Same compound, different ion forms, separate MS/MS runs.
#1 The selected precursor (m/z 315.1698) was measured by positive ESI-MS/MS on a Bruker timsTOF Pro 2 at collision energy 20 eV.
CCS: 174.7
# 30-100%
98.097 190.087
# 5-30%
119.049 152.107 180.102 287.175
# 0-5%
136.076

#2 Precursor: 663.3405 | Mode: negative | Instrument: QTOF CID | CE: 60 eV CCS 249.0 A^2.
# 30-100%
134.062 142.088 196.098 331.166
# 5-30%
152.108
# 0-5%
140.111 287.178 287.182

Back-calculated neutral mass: 332.1731 from 315.1698 as [M+H-H2O]+, 332.1739 from 663.3405 as [2M-H]-.
Formula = C18H24N2O4
Fragments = from the [2M-H]- precursor, 331.166 C18H23N2O4-; 196.098 C10H14NO3-; 152.108 C9H14NO-; 142.088 C7H12NO2-; 134.062 C8H8NO-
Smiles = Cc1ccccc1C(=O)NCCC(=O)NC1(C(=O)O)CCCCC1
